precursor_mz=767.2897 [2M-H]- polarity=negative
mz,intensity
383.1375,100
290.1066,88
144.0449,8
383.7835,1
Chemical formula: C24H20N2O3. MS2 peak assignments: 144.0449 C9H6NO-. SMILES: c1cccc2c(C(=O)NCc3ccc(COc4ccccc4)cc3)c[nH]c(=O)c12. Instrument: Bruker timsTOF Pro 2. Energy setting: 60 eV. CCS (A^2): 280.3.
